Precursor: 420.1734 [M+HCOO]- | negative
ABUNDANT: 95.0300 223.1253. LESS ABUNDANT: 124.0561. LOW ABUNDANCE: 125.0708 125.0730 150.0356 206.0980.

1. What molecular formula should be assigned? C20H23F2N3O2
2. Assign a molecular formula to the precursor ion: C21H24F2N3O4-
3. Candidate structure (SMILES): C(C)CC(NC(=O)NCc1ccc(F)cc1)C(=O)NCc1ccc(F)cc1
4. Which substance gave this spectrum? N-[(4-fluorophenyl)methyl]-2-({[(4-fluorophenyl)methyl]carbamoyl}amino)pentanamide
5. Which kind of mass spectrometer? Bruker timsTOF Pro 2
6. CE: 60 eV
7. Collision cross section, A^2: 200.2
